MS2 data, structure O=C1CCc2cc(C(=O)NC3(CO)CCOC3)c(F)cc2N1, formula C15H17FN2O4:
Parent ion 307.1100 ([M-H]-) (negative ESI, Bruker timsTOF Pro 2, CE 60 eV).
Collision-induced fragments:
dominant [above 30% of base peak]: 134.041 [C8H5FN-]; 162.036 [C9H5FNO-]; 163.044 [C9H6FNO-]; 164.052 [C9H7FNO-]; 189.047 [C10H6FN2O-]
intermediate [5-30%]: 136.057 [C8H7FN-]; 142.030; 144.046 [C9H6NO-]; 146.041 [C9H5FN-]; 149.028; 157.041 [C9H5N2O-]; 159.037 [C9H4FN2-]; 161.052 [C9H6FN2-]; 171.037 [C10H4FN2-]; 174.023; 177.059
CCS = 175.1
